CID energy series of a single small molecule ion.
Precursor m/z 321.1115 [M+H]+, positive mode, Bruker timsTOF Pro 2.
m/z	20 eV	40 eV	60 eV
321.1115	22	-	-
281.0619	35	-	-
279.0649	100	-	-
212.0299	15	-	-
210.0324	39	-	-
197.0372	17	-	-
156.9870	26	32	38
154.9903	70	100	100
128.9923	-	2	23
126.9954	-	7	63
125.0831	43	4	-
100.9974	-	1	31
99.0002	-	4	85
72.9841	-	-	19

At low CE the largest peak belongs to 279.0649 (C12H12ClN4O2+); by high CE, 154.9903 (C7H4ClO2+) is largest.
Chemical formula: C15H17ClN4O2
Q: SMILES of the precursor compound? CC(C)Oc1ccc(Cl)cc1C(=O)N1CC(n2ccnn2)C1
